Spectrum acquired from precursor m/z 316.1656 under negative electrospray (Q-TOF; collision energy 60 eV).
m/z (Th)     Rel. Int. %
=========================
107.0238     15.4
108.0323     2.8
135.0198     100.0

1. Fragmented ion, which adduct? [M-H]-
2. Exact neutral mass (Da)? 317.1739
3. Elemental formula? C17H23N3O3
4. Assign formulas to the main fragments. 135.0198 C6H3N2O2-; 107.0238 C5H3N2O-
5. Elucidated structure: CC1CC(=O)NC(C(=O)Nc2ccc(OC3CCCC3)nc2)C1
